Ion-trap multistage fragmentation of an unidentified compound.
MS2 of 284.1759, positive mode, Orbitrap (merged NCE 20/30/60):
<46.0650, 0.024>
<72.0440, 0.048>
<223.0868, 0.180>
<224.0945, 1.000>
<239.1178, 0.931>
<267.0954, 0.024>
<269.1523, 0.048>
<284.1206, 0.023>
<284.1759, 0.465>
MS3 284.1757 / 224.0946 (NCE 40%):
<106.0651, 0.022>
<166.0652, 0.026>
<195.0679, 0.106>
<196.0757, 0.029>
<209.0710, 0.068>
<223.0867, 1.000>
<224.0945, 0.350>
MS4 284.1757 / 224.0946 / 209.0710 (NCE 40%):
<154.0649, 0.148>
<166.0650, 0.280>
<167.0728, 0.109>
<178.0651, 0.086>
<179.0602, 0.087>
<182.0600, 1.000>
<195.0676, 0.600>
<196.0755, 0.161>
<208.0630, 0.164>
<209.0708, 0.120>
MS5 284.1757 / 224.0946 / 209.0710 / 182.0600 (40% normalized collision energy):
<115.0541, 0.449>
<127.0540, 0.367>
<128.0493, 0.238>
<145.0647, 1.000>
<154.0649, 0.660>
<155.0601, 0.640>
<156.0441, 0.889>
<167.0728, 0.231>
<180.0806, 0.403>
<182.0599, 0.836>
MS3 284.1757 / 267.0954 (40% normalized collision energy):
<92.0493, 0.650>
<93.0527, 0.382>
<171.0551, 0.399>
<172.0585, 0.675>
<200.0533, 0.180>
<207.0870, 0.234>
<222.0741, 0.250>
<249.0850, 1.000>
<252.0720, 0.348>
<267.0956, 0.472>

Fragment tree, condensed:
C17H22N3O+, minus C3H10N gives C14H12N2O+, minus CH3 gives C13H9N2O+, minus CHN gives C12H8NO+
Fragmented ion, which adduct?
[M+H]+
What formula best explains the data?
C17H21N3O
Compound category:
Biphenyls and derivatives
Elucidated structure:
CN(C)C(=O)Nc1cccc(-c2ccc(N(C)C)cc2)c1
Compound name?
Atglistatin
